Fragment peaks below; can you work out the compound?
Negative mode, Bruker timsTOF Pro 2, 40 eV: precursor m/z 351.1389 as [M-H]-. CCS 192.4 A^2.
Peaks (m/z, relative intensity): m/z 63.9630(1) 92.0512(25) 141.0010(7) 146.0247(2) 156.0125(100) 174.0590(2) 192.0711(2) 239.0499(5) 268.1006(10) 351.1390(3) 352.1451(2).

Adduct [M-H]- -> M = 351.1389 + 1.0073 = 352.1462 Da
69 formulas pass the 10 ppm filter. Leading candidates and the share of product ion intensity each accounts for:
C10H24N8O2S2 -0.5 ppm, 97%
C16H22FN4O2P -0.8 ppm, 98%
C17H24N2O4S +1.4 ppm, 98%
Parsimony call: C17H24N2O4S (+1.4 ppm, RDBE 7) beats C16H22FN4O2P, which covers the fragments equally but needs more heteroatom kinds.
Given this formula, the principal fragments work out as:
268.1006 C13H18NO3S-, loss of C4H5NO
239.0499 C10H11N2O3S-, loss of C7H12O
156.0125 C6H6NO2S-, loss of C11H17NO2
141.0010 C6H5O2S-, loss of C11H18N2O2
92.0512 C6H6N-, loss of C11H17NO4S
Fragment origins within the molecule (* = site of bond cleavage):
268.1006 *c1cccc(S(=O)(=O)NC2CCC(CO)CC2)c1
239.0499 *NS(=O)(=O)c1cccc(C(=O)NCC=C)c1
156.0125 *NS(=O)(=O)c1cccc(*)c1
141.0010 *c1cccc(S(*)(=O)=O)c1
Formula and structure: C17H24N2O4S; C=CCNC(=O)c1cccc(S(=O)(=O)NC2CCC(CO)CC2)c1
